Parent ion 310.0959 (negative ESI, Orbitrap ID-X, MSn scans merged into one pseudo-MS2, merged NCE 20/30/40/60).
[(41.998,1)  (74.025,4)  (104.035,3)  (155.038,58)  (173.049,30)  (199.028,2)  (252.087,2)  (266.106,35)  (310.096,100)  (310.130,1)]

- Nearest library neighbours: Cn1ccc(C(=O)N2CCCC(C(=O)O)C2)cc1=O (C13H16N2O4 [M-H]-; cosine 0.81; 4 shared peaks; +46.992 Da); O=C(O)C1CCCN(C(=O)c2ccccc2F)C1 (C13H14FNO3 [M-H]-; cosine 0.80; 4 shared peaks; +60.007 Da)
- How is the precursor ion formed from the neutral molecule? [M-H]-
- Possible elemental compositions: C14H18ClN3O3 (-1.6 ppm), C11H21NO7S (-2.2 ppm), C15H13N5O3 (+4.3 ppm), C10H19FN3O5P (-4.7 ppm); 21 CHNOPSFCl formulas within 5 ppm
- Assigned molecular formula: C14H18ClN3O3
- Label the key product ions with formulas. 266.106 C13H17ClN3O-, 155.038 C7H8ClN2-
- Proposed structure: CC(C)c1ncc(Cl)c(C(=O)N2CCC(C)(C(=O)O)C2)n1
- Compound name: 1-[5-chloro-2-(propan-2-yl)pyrimidine-4-carbonyl]-3-methylpyrrolidine-3-carboxylic acid
